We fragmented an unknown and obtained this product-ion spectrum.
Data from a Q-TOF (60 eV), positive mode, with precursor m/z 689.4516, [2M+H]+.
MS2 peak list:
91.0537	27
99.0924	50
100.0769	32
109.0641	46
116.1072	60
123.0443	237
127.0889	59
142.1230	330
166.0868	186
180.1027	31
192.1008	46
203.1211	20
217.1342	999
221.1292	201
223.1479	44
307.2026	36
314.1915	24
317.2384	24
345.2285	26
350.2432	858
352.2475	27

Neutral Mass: 344.2212
Precursor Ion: C38H57N8O4+
Fragments: 217.1342 C13H17N2O+; 123.0443 C7H7O2+; 116.1072 C6H14NO+
Formula: C19H28N4O2
Rdbe: 8
Groups: amide; lactam; tertiary amine; aniline nitrogen; benzene ring; piperazine
Smiles: CCN1CCN(c2ccc(C(=O)N3CCCNC(=O)C3C)cc2)CC1
